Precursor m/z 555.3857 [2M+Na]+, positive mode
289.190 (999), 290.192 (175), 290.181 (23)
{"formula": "C15H26N2O2", "fragments": "289.190 C15H26N2NaO2+", "instrument": "Bruker timsTOF Pro 2", "collision_energy": "40 eV", "ccs": "237.9"}
